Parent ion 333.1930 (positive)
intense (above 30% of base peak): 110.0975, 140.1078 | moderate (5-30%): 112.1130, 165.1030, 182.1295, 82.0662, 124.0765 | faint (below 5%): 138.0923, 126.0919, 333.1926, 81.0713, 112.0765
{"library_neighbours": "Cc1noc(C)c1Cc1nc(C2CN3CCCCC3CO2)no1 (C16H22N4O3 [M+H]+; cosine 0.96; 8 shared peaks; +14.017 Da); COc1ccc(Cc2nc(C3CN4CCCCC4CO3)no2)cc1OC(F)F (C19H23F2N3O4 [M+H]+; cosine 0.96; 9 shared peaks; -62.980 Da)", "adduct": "[M+H]+", "formula": "C17H24N4O3", "smiles": "Cc1noc(C)c1C(C)c1nc(C2CN3CCCCC3CO2)no1", "instrument": "Bruker timsTOF Pro 2", "collision_energy": "40 eV", "ccs": "189.6"}
